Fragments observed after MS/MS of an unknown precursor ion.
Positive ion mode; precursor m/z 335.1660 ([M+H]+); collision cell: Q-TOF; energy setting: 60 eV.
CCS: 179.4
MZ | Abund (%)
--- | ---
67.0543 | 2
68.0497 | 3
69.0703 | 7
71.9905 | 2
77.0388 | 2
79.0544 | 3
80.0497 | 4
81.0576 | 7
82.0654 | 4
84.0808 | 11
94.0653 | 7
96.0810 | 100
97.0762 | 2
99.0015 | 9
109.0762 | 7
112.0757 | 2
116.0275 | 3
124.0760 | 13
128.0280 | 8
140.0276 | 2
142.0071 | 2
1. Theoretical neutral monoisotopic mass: 334.1576
2. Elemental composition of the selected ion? C15H23N6OS+
3. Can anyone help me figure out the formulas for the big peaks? 128.0280 C4H6N3S+, 124.0760 C7H10NO+, 109.0762 C6H9N2+, 99.0015 C3H3N2S+, 96.0810 C6H10N+, 84.0808 C5H10N+, 81.0576 C5H7N+, 69.0703 C5H9+
4. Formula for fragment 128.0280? C4H6N3S+
5. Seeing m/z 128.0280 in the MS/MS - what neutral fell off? C11H17N3O
6. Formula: C15H22N6OS
7. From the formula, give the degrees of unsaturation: 8
8. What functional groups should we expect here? amide, tertiary amine, pyrrolidine, pyrazole
9. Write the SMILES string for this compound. Cc1cc(C)n(CC2CCCN2CC(=O)Nc2nnc(C)s2)n1
